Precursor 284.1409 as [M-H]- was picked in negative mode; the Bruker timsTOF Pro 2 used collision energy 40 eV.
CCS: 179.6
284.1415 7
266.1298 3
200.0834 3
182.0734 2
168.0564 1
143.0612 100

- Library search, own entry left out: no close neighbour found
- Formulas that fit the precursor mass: C16H19N3O2 (+1.6 ppm), C13H20FN3O3 (-2.4 ppm), C10H21F2N3O4 (-6.4 ppm); 21 CHNOPSFCl formulas within 10 ppm
- Neutral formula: C16H19N3O2
- Calculated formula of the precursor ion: C16H18N3O2-
- Write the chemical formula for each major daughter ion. 143.0612 C9H7N2-
- Structure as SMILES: O=C(NCC1(O)CCCC1)c1c[nH]c(-c2ccccc2)n1
